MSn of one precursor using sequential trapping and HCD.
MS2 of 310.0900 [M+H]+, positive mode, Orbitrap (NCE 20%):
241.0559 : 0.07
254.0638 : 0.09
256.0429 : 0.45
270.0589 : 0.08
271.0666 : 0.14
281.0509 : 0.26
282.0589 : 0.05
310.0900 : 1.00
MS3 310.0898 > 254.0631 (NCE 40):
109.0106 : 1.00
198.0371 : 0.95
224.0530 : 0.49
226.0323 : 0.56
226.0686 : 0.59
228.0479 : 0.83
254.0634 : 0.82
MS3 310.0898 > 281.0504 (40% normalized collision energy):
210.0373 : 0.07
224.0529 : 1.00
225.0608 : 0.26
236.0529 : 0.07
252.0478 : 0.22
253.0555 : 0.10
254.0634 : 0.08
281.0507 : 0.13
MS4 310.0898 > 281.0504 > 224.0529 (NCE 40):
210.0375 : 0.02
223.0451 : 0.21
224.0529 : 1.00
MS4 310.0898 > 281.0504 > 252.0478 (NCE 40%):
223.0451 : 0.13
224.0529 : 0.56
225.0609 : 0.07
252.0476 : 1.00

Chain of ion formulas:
C18H16NO2S+ -(C3H4O)-> C15H12NOS+
C18H16NO2S+ -(C2H5)-> C16H11NO2S+ -(C2HO2)-> C14H10NS+
C18H16NO2S+ -(C2H5)-> C16H11NO2S+ -(CHO)-> C15H10NOS+
- State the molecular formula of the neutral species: C18H15NO2S
- Top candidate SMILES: C#CCOc1ccc(-c2nc3ccccc3s2)cc1OCC
